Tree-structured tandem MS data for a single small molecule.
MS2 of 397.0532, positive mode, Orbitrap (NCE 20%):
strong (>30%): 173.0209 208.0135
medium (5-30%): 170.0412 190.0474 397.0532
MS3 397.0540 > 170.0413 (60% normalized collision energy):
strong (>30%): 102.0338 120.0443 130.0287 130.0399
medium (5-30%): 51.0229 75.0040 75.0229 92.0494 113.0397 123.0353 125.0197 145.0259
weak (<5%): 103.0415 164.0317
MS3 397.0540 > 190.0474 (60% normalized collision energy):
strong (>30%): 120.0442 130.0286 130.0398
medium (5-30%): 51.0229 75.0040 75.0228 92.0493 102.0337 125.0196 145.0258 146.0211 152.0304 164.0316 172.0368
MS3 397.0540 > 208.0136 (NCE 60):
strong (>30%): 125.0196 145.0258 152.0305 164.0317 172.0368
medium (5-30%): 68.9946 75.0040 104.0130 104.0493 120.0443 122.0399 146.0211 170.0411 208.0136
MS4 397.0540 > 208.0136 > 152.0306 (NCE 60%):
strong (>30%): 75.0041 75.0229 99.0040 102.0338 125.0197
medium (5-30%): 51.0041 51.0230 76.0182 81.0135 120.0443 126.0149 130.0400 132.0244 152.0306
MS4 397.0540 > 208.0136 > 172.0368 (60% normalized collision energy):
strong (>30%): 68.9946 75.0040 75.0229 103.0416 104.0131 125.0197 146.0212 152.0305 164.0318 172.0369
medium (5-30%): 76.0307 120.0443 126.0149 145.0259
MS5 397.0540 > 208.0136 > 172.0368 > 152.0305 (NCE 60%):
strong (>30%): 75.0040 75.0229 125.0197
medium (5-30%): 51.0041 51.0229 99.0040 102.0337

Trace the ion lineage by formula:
C16H12ClF6N2O+ -(C8H6ClF4N)-> C8H6F2NO+
C16H12ClF6N2O+ -(C8H5ClF3N)-> C8H7F3NO+
C16H12ClF6N2O+ -(C8H6F3NO)-> C8H6ClF3N+ -(ClFH2)-> C8H4F2N+
C16H12ClF6N2O+ -(C8H6F3NO)-> C8H6ClF3N+ -(ClH)-> C8H5F3N+ -(FH)-> C8H4F2N+
Ionized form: [M+H]+. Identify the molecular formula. C16H11ClF6N2O. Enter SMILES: O=C(NCCc1ncc(C(F)(F)F)cc1Cl)c1ccccc1C(F)(F)F. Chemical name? Fluopyram.
